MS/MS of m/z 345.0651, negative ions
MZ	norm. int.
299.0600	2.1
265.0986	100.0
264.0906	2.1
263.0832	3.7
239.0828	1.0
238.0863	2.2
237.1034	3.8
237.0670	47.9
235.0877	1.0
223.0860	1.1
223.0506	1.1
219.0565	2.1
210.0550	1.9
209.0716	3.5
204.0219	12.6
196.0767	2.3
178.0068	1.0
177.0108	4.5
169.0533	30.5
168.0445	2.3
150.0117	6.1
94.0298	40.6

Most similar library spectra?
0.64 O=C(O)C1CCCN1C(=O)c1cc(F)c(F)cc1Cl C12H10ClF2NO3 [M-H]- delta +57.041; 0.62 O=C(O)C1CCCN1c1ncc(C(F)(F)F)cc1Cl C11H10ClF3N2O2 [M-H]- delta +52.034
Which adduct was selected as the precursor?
[M-H]-
Candidate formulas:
C17H15ClN2O4 (+1.0 ppm), C10H12ClF5N6 (-2.4 ppm), C16H18ClF2O2P (+6.6 ppm); 110 CHNOPSFCl formulas within 10 ppm
Molecular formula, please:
C17H15ClN2O4
What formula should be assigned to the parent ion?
C17H14ClN2O4-
Product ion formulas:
265.0986 C16H13N2O2-; 237.0670 C14H9N2O2-; 94.0298 C5H4NO-
Proposed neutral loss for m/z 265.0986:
CHClO2
Inferred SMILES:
O=C(O)C1CCCN1C(=O)c1ccc(Oc2ccncc2)c(Cl)c1
Instrument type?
Bruker timsTOF Pro 2
Energy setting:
40 eV
Collision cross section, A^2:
185.0
